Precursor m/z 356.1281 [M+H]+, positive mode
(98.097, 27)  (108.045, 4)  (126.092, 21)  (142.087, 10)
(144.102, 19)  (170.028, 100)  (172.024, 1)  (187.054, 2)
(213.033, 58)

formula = C15H21N3O5S
precursor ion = C15H22N3O5S+
smiles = CC1CCN(C(=O)NCc2ncccc2S(C)(=O)=O)CC1C(=O)O
instrument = Bruker timsTOF Pro 2
collision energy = 40 eV
ccs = 177.0
